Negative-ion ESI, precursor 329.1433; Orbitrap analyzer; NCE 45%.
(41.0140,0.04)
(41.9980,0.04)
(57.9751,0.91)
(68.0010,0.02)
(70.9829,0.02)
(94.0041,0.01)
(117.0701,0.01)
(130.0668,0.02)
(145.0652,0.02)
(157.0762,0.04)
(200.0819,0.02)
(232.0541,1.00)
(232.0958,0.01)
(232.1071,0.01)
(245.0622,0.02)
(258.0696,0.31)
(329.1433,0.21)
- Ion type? [M-H]-
- Calculate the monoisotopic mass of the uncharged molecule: 330.1514
- What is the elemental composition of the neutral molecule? C17H22N4OS
- Exercise: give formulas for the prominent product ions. 258.0696 C13H12N3OS-, 232.0541 C11H10N3OS-, 41.9980 CNO-
- Predicted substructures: tertiary amine, thioether, benzene ring, pyrrolidine
- Resolved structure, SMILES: Cc1ccccc1Cc1n[nH]c(SCCN2CCCC2)nc1=O
